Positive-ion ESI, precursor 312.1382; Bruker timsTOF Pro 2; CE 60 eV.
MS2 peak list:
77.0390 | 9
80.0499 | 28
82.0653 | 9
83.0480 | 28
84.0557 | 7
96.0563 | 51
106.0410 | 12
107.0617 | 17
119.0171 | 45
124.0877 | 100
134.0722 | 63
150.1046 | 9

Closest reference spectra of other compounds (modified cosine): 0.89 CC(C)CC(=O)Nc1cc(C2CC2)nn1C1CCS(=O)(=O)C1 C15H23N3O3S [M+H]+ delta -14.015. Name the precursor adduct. [M+H]+. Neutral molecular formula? C14H21N3O3S. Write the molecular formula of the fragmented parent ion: C14H22N3O3S+. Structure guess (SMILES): CC(C)C(=O)Nc1cc(C2CC2)nn1C1CCS(=O)(=O)C1.
